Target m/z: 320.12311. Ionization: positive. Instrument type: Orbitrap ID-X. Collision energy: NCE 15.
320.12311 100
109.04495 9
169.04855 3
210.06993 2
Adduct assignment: [M+H]+. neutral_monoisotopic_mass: 319.1155. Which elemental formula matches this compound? C16H18FN3OS. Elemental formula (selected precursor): C16H19FN3OS+. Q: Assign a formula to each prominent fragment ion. 109.04495 C7H6F+. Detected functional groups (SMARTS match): thioether, benzene ring, pyrimidine, aryl fluoride. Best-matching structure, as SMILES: Cc1cc(=O)n(Cc2cccc(F)c2)c(N2CCSCC2)n1.
